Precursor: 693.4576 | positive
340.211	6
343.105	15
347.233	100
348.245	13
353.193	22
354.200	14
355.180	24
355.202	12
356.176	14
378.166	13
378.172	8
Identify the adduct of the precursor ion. [2M+H]+. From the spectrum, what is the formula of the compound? C20H30N2O3. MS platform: Bruker timsTOF Pro 2. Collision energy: 20 eV. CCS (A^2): 254.4.
